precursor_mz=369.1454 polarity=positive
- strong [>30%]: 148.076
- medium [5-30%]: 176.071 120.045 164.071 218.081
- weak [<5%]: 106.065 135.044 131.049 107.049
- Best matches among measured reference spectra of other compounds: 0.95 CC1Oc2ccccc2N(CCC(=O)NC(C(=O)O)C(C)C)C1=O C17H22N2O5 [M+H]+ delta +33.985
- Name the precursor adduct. [M+H]+
- Formula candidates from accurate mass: C20H20N2O5 (+2.4 ppm), C15H21ClF4N4 (-2.6 ppm), C10H18F2N8O5 (+3.5 ppm); 99 CHNOPSFCl formulas within 10 ppm
- What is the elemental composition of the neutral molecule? C20H20N2O5
- Which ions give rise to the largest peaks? 218.081 C12H12NO3+; 176.071 C10H10NO2+; 164.071 C9H10NO2+; 148.076 C9H10NO+; 120.045 C7H6NO+
- 2D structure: CC1Oc2ccccc2N(CCC(=O)NC(C(=O)O)c2ccccc2)C1=O
- Which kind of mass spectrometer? Bruker timsTOF Pro 2
- Which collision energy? 40 eV
- Collision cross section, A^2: 190.1
